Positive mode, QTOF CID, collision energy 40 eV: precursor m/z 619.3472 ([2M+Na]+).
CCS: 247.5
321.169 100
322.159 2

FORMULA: C17H22N4O
PRECURSOR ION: C34H44N8NaO2+
FRAGMENTS: 321.169 C17H22N4NaO+
